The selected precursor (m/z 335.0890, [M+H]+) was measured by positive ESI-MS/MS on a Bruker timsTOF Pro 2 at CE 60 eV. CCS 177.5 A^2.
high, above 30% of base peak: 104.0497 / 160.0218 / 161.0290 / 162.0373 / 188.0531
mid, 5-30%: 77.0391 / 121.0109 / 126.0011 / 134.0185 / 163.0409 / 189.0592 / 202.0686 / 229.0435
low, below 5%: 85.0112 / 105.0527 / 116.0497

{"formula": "C16H18N2O2S2", "fragments": "229.0435 C12H9N2OS+; 162.0373 C9H8NS+; 161.0290 C9H7NS+; 160.0218 C9H6NS+; 126.0011 C5H4NOS+; 85.0112 C4H5S+; 77.0391 C6H5+", "smiles": "CC1CN(C(=O)c2cnc(-c3ccccc3)s2)CC(C)S1=O"}
